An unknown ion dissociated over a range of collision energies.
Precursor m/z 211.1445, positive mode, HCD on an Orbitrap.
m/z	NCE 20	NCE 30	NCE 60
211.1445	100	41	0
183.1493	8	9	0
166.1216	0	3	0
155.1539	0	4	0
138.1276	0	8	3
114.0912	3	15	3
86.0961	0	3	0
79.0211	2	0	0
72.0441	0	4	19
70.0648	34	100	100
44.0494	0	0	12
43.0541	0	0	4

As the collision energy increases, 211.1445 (C11H19N2O2+) gives way to 70.0648 (C4H8N+) as the dominant ion.
Name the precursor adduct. [M+H]+. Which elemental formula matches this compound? C11H18N2O2. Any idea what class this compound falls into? Carboxylic acids and derivatives / Amino acids, peptides, and analogues. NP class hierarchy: Amino acids and Peptides; Small peptides. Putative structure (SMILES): CC(C)CC1NC(=O)C2CCCN2C1=O. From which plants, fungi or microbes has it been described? Streptomyces xiamenensis, Aspergillus fumigatus, Vibrio anguillarum, Trichoderma koningii, among others.
